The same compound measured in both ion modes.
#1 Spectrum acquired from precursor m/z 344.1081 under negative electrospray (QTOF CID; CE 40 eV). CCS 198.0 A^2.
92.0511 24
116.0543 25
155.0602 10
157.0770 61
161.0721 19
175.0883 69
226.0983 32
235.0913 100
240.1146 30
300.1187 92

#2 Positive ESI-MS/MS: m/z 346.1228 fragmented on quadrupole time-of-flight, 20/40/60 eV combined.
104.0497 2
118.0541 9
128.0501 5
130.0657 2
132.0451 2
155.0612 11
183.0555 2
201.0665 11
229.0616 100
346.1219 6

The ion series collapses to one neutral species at 345.1154 from 344.1081 as [M-H]-; 345.1155 from 346.1228 as [M+H]+.
Formula: C17H19N3O3S
Fragments: from the [M-H]- precursor, 300.1187 C16H18N3OS-; 240.1146 C14H14N3O-; 226.0983 C13H12N3O-; 175.0883 C10H11N2O-; 157.0770 C10H9N2-
Smiles: Cc1c(C(=O)O)cnn1-c1ccc(C(=O)N2CCSC(C)C2)cc1
